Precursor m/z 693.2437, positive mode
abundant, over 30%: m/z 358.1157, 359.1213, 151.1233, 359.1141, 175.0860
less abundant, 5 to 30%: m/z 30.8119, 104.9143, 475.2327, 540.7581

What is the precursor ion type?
[2M+Na]+
What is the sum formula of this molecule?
C19H17N3O3
Annotated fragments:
358.1157 C19H17N3NaO3+
RDBE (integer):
13
Moieties:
amide; alcohol; benzene ring; pyridine
Write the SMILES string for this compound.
Cc1onc(-c2ccccn2)c1C(=O)NC1c2ccccc2CC1O
Which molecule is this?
N-[(1S,2R)-2-hydroxy-2,3-dihydro-1H-inden-1-yl]-5-methyl-3-(pyridin-2-yl)-1,2-oxazole-4-carboxamide
Which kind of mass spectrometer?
Bruker timsTOF Pro 2
Collision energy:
60 eV
CCS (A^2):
254.1
